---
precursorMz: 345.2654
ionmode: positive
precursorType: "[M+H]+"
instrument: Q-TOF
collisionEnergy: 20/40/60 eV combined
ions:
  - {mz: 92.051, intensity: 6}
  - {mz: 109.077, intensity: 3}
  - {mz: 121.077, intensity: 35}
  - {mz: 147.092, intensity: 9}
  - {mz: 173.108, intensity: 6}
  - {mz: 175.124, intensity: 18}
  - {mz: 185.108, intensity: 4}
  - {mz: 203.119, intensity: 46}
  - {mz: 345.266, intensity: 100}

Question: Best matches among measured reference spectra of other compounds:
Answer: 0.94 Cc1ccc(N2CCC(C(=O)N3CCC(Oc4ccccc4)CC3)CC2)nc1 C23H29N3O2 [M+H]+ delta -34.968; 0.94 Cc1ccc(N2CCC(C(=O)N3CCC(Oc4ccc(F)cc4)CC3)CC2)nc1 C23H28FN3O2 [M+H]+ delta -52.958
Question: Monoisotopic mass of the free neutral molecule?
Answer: 344.2576
Question: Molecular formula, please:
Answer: C20H32N4O
Question: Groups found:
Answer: amide; tertiary amine; pyridine; piperidine; pyrrolidine
Question: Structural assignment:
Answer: CCN(CC)C1CCN(C(=O)C2CCN(c3ccc(C)cn3)CC2)C1
